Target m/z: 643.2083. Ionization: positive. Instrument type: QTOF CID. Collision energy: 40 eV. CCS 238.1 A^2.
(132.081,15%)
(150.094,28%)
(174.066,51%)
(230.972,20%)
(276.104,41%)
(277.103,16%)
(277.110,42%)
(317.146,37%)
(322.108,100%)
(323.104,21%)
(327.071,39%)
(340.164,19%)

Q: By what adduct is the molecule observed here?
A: [2M+H]+
Q: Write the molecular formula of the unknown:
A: C19H15NO4
Q: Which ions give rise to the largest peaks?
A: 322.108 C19H16NO4+, 276.104 C18H14NO2+, 132.081 C9H10N+
Q: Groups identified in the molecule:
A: carboxylic acid, amide, benzene ring, furan
Q: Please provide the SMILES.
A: O=C(O)C1c2ccccc2CCN1C(=O)c1cc2ccccc2o1
